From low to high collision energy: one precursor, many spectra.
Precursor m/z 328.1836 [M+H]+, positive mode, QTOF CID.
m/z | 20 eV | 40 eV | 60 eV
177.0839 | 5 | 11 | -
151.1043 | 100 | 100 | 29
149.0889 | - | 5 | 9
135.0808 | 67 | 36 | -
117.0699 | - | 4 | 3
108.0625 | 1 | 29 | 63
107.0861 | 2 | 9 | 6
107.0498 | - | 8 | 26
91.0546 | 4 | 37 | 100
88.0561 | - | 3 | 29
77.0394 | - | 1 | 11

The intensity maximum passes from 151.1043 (C6H13F2N2+) at low energy to 91.0546 (C7H7+) at high energy.
Label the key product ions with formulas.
177.0839 C7H11F2N2O+; 151.1043 C6H13F2N2+; 135.0808 C9H11O+; 108.0625 C4H8F2N+; 91.0546 C7H7+; 88.0561 C4H7FN+
What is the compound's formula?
C16H23F2N3O2
Compound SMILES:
CCOc1ccccc1CNC(=O)N1CCN(CC(F)F)CC1
